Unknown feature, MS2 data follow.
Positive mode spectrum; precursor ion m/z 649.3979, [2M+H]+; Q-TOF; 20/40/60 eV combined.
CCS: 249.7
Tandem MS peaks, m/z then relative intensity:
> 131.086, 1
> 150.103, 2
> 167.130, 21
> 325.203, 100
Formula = C19H24N4O
Groups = amide, benzene ring
Smiles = O=C(NCc1nnc2n1CCCCC2)C1CCCc2ccccc21
